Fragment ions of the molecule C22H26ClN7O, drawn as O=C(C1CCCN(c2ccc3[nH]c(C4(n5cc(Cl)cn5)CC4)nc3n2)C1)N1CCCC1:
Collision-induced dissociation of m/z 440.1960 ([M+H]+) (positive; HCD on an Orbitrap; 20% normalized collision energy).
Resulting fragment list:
267.1245 (rel. 3.9), 338.1980 (rel. 4.0), 369.1226 (rel. 60.6), 440.1964 (rel. 100.0)
